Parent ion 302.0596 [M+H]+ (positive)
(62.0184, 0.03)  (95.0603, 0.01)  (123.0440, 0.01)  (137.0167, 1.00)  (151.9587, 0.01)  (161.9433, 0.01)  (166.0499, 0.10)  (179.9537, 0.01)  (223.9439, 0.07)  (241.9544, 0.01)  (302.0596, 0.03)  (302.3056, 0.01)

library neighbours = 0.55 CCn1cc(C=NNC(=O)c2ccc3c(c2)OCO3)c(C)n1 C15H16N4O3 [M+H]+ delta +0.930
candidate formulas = C14H11N3O3S (+0.7 ppm), C12H13F2N3S2 (+1.4 ppm), C17H7F4N (+2.9 ppm), C10H15F3NO2PS (+3.3 ppm), C9H12ClN7OS (+3.5 ppm); 28 CHNOPSFCl formulas within 5 ppm
formula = C14H11N3O3S
fragments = 166.0499 C8H8NO3+, 137.0167 C6H5N2S+
smiles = O=C(NC(=S)Nc1cccnc1)c1ccc2c(c1)OCO2
instrument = Orbitrap ID-X
collision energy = 20% (normalized)
